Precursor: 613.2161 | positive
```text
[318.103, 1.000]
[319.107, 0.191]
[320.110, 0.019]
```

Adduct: [2M+Na]+
Formula: C14H15F2N3O2
Instrument: Bruker timsTOF Pro 2
Collision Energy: 20/40/60 eV combined
Ccs: 216.1
